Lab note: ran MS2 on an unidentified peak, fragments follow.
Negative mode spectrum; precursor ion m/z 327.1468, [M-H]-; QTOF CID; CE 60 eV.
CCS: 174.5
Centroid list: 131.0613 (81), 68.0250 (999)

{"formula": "C17H20N4O3", "smiles": "CC1(C(=O)O)CCCN(C(=O)c2ccccc2Cn2cncn2)C1", "name": "3-methyl-1-{2-[(1H-1,2,4-triazol-1-yl)methyl]benzoyl}piperidine-3-carboxylic acid"}
